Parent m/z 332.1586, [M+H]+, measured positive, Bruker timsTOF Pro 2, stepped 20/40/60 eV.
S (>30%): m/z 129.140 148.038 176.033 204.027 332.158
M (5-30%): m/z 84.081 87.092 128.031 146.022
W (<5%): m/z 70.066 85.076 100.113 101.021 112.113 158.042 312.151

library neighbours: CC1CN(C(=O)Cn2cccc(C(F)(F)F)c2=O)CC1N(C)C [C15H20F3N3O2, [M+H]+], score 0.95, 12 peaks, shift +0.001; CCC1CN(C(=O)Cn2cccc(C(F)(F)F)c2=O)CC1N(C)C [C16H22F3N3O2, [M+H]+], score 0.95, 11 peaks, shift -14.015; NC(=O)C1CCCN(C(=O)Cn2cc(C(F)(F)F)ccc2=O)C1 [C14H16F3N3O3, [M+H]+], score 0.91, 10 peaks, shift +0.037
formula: C15H20F3N3O2
fragments: 204.027 C8H5F3NO2+; 176.033 C7H5F3NO+; 148.038 C6H5F3N+; 146.022 C6H3F3N+; 129.140 C7H17N2+
smiles: CC1CN(C(=O)Cn2cc(C(F)(F)F)ccc2=O)CC1N(C)C
